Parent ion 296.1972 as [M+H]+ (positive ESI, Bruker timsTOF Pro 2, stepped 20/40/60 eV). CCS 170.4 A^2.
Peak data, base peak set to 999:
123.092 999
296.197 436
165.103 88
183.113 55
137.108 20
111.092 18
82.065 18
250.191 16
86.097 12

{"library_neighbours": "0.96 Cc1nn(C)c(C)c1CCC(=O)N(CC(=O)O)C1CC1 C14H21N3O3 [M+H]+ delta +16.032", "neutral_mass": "295.1896", "formula": "C15H25N3O3", "fragments": "165.103 C9H13N2O+, 123.092 C7H11N2+", "rdbe": "5", "smiles": "Cc1nn(C)c(C)c1CCC(=O)NC(CC(C)C)C(=O)O"}
